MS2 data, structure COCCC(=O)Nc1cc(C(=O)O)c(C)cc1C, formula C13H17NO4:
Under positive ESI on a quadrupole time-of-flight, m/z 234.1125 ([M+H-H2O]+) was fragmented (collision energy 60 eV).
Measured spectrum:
# Peak m/z	Int.	label
59.051	11	C3H7O+
77.039	72	C6H5+
91.054	100	C7H7+
105.052	89
117.057	85	C8H7N+
CCS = 149.6
